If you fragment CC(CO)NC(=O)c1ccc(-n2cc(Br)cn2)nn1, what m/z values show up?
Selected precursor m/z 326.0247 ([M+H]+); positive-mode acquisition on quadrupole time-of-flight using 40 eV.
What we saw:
# high
249.9726 [C8H5BrN5+]	171.9496	116.0375	250.9552 [C8H4BrN4O+]
# mid
144.0441
Ion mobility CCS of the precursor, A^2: 168.8
